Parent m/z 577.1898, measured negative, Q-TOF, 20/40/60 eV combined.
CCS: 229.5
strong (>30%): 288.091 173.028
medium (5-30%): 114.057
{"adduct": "[2M-H]-", "formula": "C12H19NO5S", "smiles": "O=C(O)C1CCN(C(=O)CS(=O)(=O)C2CCCC2)C1"}
